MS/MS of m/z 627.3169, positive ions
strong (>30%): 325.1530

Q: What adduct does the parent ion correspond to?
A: [2M+Na]+
Q: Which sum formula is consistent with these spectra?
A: C17H22N2O3
Q: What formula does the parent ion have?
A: C34H44N4NaO6+
Q: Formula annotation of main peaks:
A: 325.1530 C17H22N2NaO3+
Q: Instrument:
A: Bruker timsTOF Pro 2
Q: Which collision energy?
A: 20 eV
Q: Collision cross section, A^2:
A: 251.4
